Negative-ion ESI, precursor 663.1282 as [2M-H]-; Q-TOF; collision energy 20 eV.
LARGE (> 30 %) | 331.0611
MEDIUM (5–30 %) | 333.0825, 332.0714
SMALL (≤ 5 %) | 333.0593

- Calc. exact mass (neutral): 332.0676
- Proposed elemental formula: C15H13ClN4O3
